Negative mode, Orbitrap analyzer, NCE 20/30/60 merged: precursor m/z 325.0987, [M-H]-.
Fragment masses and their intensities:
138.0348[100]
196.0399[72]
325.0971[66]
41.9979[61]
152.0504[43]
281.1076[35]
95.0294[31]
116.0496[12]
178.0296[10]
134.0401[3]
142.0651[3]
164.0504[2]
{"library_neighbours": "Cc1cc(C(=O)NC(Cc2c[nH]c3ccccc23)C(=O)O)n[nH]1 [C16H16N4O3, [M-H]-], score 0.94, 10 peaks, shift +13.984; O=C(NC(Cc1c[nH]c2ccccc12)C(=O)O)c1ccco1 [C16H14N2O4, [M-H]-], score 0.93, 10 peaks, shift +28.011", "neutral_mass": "326.1067", "candidate_formulas": "C15H20Cl2N4 (-1.6 ppm), C18H15FN2O3 (-2.1 ppm), C12H23ClN2O4S (-2.2 ppm), C14H24Cl2O4 (+2.5 ppm), C11H20F5O3P (-3.2 ppm); 33 CHNOPSFCl formulas within 5 ppm", "formula": "C18H15FN2O3", "precursor_ion": "C18H14FN2O3-", "fragments": "281.1076 C17H14FN2O-; 116.0496 C8H6N-; 95.0294 C6H4F-; 41.9979 CNO-", "diagnostic_ions": "41.9979 = cyanate", "class": "Benzene and substituted derivatives / Benzoic acids and derivatives", "smiles": "O=C(O)C(Cc1c[nH]c2ccccc12)NC(=O)c1ccc(F)cc1"}
